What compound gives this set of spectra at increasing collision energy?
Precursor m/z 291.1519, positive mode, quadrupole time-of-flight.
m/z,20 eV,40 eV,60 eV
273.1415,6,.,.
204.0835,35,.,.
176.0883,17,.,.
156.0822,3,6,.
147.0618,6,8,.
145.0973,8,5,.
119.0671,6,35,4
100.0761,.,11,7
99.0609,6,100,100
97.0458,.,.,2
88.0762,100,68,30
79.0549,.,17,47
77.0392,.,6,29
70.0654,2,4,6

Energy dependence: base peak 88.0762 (C4H10NO+) at low CE -> 99.0609 (C6H8F+) at high CE.
Precursor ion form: [M+H]+. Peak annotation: 204.0835 C9H12F2NO2+, 176.0883 C8H12F2NO+, 119.0671 C6H9F2+, 100.0761 C5H10NO+, 99.0609 C6H8F+, 88.0762 C4H10NO+. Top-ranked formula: C13H20F2N2O3. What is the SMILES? C1CN(C(=O)CNC(=O)C2CCC(F)(F)CC2)CCO1.
